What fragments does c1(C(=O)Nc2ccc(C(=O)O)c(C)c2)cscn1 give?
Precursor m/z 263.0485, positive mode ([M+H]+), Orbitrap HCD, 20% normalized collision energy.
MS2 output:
s (> 30 %) at m/z 129.9953,134.0596.
m (5–30 %) at m/z 111.9849,245.0374,263.0481.
w (≤ 5 %) at m/z 79.0209.
